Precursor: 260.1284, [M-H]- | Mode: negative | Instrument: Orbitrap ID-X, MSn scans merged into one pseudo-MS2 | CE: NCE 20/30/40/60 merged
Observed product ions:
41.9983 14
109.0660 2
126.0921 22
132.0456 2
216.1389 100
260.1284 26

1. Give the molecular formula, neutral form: C15H19NO3
2. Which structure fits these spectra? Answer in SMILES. O=C(CCC1CCC1)NCc1ccc(C(=O)O)cc1
